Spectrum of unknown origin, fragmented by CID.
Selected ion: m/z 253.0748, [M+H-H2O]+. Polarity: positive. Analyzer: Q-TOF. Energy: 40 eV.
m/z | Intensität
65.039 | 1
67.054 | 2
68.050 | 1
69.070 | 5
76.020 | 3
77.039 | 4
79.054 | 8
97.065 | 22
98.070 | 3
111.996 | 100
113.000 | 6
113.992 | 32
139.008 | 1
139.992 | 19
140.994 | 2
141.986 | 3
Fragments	139.992 C6H3ClNO+; 111.996 C5H3ClN+; 97.065 C6H9O+; 79.054 C6H7+; 77.039 C6H5+; 76.020 C5H2N+; 69.070 C5H9+
Formula	C12H15ClN2O3
Rdbe	6
Name	5-chloro-N-[(4-hydroxyoxan-4-yl)methyl]pyridine-2-carboxamide
Smiles	O=C(NCC1(O)CCOCC1)c1ccc(Cl)cn1
